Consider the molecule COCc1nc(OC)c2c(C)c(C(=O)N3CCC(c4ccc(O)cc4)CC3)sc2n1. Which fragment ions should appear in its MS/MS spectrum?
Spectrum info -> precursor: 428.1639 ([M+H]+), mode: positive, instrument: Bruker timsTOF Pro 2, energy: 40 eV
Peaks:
(193.044 : 999)
(248.086 : 128)
(221.038 : 95)
(207.059 : 74)
(195.046 : 72)
(396.139 : 50)
(368.142 : 37)
(313.101 : 36)
(176.108 : 33)
(163.033 : 32)
(152.017 : 26)
(133.066 : 25)
(220.030 : 23)
CCS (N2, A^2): 214.4
